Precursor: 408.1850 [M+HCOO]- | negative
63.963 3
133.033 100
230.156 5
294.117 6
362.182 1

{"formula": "C20H29NO3S", "smiles": "O=C(CCS(=O)(=O)C1CCCC1)NC1CCC(c2ccccc2)CC1", "instrument": "Bruker timsTOF Pro 2", "collision_energy": "40 eV", "ccs": "207.2"}
